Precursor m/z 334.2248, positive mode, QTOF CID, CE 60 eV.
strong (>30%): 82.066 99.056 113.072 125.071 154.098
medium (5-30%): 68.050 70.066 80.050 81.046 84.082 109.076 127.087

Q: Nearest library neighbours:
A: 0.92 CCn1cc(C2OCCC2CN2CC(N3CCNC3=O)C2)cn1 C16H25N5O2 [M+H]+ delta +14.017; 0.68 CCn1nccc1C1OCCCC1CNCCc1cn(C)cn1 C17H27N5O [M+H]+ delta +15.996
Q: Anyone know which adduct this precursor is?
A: [M+H]+
Q: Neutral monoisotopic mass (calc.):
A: 333.2165
Q: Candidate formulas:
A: C14H28FN5O3 (-0.3 ppm), C15H32N3O3P (-1.8 ppm), C17H27N5O2 (+3.1 ppm), C12H27F4N5O (+7.1 ppm), C22H27N3 (-8.9 ppm); 12 CHNOPSFCl formulas within 10 ppm
Q: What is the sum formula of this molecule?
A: C17H27N5O2
Q: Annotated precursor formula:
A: C17H28N5O2+
Q: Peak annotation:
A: 154.098 C7H12N3O+, 127.087 C6H11N2O+, 125.071 C6H9N2O+, 113.072 C5H9N2O+, 109.076 C6H9N2+, 99.056 C4H7N2O+, 82.066 C5H8N+, 80.050 C5H6N+
Q: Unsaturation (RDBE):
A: 7
Q: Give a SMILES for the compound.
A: CCn1cc(C2OCCCC2CN2CC(N3CCNC3=O)C2)cn1
